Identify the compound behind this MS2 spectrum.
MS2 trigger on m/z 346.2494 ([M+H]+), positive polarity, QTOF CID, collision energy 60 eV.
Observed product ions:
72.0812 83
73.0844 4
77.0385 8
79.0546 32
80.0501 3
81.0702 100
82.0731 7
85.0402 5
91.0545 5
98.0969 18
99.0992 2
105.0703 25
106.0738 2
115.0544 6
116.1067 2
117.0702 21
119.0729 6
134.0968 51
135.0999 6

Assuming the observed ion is [M+H]+, M is 346.2494 - 1.0073 = 345.2421 Da.
10 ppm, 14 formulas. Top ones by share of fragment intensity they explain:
C13H31N9S -0.5 ppm, 86%
C20H31N3O2 +1.4 ppm, 96%
C13H28FN9O +5.9 ppm, 89%
C15H29F2N7 -9.1 ppm, 86%
C16H27N9 +9.2 ppm, 93%
Highest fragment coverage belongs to C20H31N3O2, which deviates by +1.4 ppm and has RDBE 7.
Breaking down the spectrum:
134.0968 C9H12N+, loss of C11H20N2O2
119.0729 C8H9N+, loss of C12H23N2O2
117.0702 C9H9+, loss of C11H23N3O2
105.0703 C8H9+, loss of C12H23N3O2
98.0969 C6H12N+, loss of C14H20N2O2
81.0702 C6H9+, loss of C14H23N3O2
79.0546 C6H7+, loss of C14H25N3O2
77.0385 C6H5+, loss of C14H27N3O2; phenyl
72.0812 C4H10N+, loss of C16H22N2O2
Here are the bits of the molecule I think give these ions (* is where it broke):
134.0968 *N1CCc2ccccc2C1
117.0702 *CCc1ccccc1C*
98.0969 *NCC1CCC(*)C1
81.0702 *CC1CCC(*)C1
Assigned: 3-[(3-hydroxycyclopentyl)methyl]-1-[2-methyl-2-(1,2,3,4-tetrahydroisoquinolin-2-yl)propyl]urea / C20H31N3O2 / C1CC(O)CC1CNC(=O)NCC(C)(C)N1CCc2ccccc2C1
